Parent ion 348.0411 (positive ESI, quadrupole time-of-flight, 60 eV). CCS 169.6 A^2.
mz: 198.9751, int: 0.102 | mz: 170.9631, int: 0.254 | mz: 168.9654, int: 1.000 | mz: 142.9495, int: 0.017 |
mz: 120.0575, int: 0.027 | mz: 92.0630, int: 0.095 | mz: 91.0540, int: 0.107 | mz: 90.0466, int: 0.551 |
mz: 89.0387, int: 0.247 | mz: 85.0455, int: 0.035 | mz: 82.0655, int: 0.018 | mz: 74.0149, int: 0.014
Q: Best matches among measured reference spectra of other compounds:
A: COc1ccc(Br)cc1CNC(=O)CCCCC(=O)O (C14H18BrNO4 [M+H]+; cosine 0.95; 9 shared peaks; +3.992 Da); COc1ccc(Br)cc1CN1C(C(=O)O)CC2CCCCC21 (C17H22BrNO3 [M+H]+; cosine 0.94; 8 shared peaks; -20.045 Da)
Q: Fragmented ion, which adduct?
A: [M+H]+
Q: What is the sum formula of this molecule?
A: C14H16BrF2NO2
Q: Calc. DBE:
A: 6
Q: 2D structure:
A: COc1ccc(Br)cc1CC(=O)NCC1CC(F)(F)C1
